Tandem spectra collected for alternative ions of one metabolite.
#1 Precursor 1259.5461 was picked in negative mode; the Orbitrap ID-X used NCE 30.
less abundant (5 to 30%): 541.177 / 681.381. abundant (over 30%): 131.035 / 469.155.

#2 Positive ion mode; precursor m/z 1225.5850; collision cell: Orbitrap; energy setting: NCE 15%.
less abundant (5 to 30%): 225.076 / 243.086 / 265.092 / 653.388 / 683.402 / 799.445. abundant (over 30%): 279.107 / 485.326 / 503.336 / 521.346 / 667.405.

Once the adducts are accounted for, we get 1224.5767 from 1259.5461 as [M+Cl]-, 1224.5777 from 1225.5850 as [M+H]+.
1. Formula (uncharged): C57H92O28
2. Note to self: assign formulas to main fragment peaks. from the [M+Cl]- precursor, 541.177 C21H33O16-; 469.155 C18H29O14-; 131.035 C5H7O4-
3. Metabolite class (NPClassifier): Terpenoids / Triterpenoids
4. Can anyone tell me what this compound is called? Platycodin D
5. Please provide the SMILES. C12(C)CC(O)C3(C(=O)OC4OCC(O)C(O)C4OC4OC(C)C(OC5OCC(O)C(OC6OCC(O)(CO)C6O)C5O)C(O)C4O)CCC(C)(C)CC3C1=CCC1C3(C)CC(O)C(OC4OC(CO)C(O)C(O)C4O)C(CO)(CO)C3CCC12C
6. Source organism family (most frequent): Campanulaceae
